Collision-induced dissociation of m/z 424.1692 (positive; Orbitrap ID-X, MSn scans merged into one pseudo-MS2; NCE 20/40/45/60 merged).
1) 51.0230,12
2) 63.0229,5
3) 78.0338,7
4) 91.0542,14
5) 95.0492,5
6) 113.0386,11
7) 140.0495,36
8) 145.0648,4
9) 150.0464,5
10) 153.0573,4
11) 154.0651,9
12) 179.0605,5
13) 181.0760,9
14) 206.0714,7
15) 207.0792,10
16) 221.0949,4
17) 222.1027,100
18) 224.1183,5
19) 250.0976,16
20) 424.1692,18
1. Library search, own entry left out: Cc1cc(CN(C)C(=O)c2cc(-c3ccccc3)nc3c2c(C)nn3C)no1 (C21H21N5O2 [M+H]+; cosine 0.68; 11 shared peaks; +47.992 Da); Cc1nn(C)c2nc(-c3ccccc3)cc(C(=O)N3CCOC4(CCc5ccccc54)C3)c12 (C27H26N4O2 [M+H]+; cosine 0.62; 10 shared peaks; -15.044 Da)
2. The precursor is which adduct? [M+H]+
3. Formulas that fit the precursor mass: C21H19F2N7O (0.0 ppm), C23H22F5NO (-0.5 ppm), C16H25N9OS2 (-1.0 ppm), C18H25F4N3O2S (+3.7 ppm), C13H23F6N7S (-4.9 ppm); 82 CHNOPSFCl formulas within 5 ppm
4. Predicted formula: C21H19F2N7O
5. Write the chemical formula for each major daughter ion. 250.0976 C15H12N3O+, 222.1027 C14H12N3+, 206.0714 C13H8N3+
6. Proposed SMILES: Cc1nn(C)c2nc(-c3ccccc3)cc(C(=O)N3CCn4c(nnc4C(F)F)C3)c12
